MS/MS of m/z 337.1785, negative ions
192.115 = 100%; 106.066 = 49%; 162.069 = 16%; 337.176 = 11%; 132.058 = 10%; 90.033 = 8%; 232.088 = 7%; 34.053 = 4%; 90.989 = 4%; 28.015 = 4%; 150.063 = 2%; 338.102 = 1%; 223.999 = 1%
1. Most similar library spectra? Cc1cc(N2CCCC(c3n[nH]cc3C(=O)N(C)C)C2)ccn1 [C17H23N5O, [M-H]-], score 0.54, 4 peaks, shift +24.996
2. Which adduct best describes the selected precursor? [M-H]-
3. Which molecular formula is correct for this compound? C18H22N6O
4. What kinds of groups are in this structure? methoxy, nitrile, pyridine, pyrrolidine
5. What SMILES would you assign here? COCc1n[nH]c(C2CN(c3nc(C)ccc3C#N)CC2C2CC2)n1
6. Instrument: Bruker timsTOF Pro 2
7. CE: 40 eV
8. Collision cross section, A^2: 200.0
